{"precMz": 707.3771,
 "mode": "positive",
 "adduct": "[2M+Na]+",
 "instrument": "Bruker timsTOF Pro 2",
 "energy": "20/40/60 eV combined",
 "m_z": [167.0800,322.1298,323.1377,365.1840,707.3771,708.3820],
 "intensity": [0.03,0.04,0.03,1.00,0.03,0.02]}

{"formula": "C20H26N2O3", "precursor_ion": "C40H52N4NaO6+", "smiles": "CC(C)Oc1ccc2ccccc2c1CNC(=O)N1CCC(C)(O)C1"}
